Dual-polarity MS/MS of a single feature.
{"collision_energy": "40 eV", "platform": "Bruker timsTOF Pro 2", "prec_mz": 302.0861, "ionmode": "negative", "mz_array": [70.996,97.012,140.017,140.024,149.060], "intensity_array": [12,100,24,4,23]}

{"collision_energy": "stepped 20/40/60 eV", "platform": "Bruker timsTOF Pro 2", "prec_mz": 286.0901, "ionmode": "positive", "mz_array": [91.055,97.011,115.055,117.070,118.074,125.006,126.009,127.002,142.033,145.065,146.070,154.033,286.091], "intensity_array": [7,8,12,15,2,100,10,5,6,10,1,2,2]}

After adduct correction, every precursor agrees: 303.0934 from 302.0861 as [M-H]-; 303.0934 from 286.0901 as [M+H-H2O]+.
From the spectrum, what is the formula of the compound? C16H17NO3S
Major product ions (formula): from the [M+H-H2O]+ precursor, 145.065 C10H9O+; 125.006 C6H5OS+; 117.070 C9H9+; 115.055 C9H7+; 97.011 C5H5S+
Annotated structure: Cc1ccsc1C(=O)NCC(Cc1ccccc1)C(=O)O
Known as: 2-benzyl-3-[(3-methylthiophen-2-yl)formamido]propanoic acid
